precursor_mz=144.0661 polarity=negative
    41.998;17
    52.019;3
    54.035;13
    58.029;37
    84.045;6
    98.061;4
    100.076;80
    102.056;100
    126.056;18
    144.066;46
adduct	[M-H]-
formula	C6H11NO3
fragments	102.056 C4H8NO2-, 100.076 C5H10NO-, 58.029 C2H4NO-
np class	Fatty acids; Fatty Acids and Conjugates; Unsaturated fatty acids
name	4-Acetamidobutyric acid
smiles	N(CCCC(=O)O)C(C)=O
main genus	Homo
instrument	Orbitrap ID-X, MSn scans merged into one pseudo-MS2
collision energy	NCE 20/30/40/60 merged
